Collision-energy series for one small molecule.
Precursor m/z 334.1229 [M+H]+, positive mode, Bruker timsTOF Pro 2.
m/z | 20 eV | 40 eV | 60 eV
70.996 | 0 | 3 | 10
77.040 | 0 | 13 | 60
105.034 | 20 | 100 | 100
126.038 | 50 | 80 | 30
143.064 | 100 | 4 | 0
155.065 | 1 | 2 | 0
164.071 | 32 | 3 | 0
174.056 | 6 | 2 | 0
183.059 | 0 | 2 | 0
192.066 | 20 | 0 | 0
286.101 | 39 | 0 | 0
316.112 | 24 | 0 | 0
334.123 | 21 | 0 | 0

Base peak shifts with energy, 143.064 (C6H11N2S+) first, then 105.034 (C7H5O+) at the top of the ramp.
Fragments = 316.112 C16H18N3O2S+; 286.101 C15H16N3OS+; 192.066 C10H10NO3+; 164.071 C9H10NO2+; 143.064 C6H11N2S+; 126.038 C6H8NS+; 105.034 C7H5O+; 77.040 C6H5+
Formula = C16H19N3O3S
Smiles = CCc1nc(CNC(=O)C(CO)NC(=O)c2ccccc2)cs1
Name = N-[(2-ethyl-1,3-thiazol-4-yl)methyl]-3-hydroxy-2-(phenylformamido)propanamide
